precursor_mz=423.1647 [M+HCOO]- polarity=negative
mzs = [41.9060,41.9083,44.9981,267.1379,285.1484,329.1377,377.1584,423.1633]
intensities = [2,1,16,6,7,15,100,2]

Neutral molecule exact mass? 378.1679
Which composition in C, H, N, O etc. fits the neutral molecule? C20H26O7
What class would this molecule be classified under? Lactones / Gamma butyrolactones
Compound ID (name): challenge-201
Identify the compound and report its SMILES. o1ccc(C2CC3(C(=O)O2)C(C)CC2OCC4(O)CCC(O)C3C24CO)c1
Instrument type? Orbitrap ID-X
Energy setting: 20% (normalized)
